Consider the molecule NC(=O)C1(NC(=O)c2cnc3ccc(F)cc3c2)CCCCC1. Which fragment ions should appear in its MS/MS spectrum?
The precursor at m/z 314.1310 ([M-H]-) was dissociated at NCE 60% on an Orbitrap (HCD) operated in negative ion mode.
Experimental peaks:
41.9980;0.51, 146.0404;1.00, 167.0818;0.09, 190.0300;0.03
